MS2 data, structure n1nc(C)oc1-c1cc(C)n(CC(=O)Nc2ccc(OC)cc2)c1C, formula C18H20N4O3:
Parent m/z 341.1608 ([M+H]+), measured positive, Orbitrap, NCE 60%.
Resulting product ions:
106.0646  10 C7H8N+;
122.0595  70 C7H8NO+;
133.0755  5 C8H9N2+;
134.0595  18 C8H8NO+;
136.0752  35 C8H10NO+;
147.0912  7;
149.0704  14 C8H9N2O+;
162.0545  15 C9H8NO2+;
164.0702  11 C9H10NO2+;
190.0970  12 C10H12N3O+;
270.0997  5;
285.1233  100
